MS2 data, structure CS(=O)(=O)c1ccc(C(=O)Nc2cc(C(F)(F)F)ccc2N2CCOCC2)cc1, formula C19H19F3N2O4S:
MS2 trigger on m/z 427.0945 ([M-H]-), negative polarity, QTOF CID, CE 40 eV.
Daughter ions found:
139.9936:117 155.0172:999 199.0073:287 199.0495:122 202.0129:167 227.0444:147 276.0644:124 339.0447:138 348.1100:178 358.0372:157 397.0849:116 427.0962:487
Ion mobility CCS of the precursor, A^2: 199.6
